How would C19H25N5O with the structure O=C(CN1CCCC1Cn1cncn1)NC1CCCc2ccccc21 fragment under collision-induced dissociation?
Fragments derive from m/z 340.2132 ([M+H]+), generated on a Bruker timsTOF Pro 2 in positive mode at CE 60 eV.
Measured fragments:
"Ion m/z","Abund (%)","Annotation"
"131.086","100","C10H11+"
"91.054","96","C7H7+"
"96.081","59","C6H10N+"
"116.062","21","C9H8+"
"129.070","17","C10H9+"
"115.054","10","C9H7+"
"84.081","5","C5H10N+"
"141.102","4","C7H13N2O+"
CCS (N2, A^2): 188.8
